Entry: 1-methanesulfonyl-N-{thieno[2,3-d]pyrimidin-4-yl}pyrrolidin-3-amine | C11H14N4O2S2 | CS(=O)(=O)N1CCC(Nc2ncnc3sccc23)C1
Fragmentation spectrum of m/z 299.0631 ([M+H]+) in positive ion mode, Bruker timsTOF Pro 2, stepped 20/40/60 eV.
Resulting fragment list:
{"peaks": [[70.066, 4, "C4H8N+"], [135.002, 5, "C6H3N2S+"], [136.010, 4, "C6H4N2S+"], [151.032, 12], [152.028, 22, "C6H6N3S+"], [165.036, 3], [176.028, 9, "C8H6N3S+"], [177.036, 6], [178.044, 28, "C8H8N3S+"], [190.044, 6, "C9H8N3S+"], [219.070, 3, "C10H11N4S+"], [299.064, 100, "C11H15N4O2S2+"]]}
Ion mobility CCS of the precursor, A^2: 162.1
